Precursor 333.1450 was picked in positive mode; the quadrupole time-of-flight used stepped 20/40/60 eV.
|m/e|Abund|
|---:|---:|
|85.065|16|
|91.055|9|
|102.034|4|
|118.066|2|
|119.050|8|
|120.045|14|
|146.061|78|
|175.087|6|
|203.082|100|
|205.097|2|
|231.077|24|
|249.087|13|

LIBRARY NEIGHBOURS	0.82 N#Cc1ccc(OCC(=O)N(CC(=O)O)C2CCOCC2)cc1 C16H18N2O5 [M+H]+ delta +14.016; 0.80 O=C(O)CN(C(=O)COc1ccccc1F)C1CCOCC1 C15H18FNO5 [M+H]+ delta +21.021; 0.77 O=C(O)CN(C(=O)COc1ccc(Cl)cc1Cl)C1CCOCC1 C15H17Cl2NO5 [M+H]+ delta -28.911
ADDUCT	[M+H]+
FORMULA	C17H20N2O5
RDBE	9
GROUPS	carboxylic acid; amide; nitrile; benzene ring
SMILES	CC(Oc1ccccc1C#N)C(=O)N(CC(=O)O)C1CCOCC1
